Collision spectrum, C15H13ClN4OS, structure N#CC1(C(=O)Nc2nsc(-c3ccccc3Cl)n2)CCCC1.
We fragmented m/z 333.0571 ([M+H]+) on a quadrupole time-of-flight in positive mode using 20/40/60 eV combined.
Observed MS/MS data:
strong (>30%): 333.058
medium (5-30%): 67.054 138.011 142.972 221.989 237.984 288.036
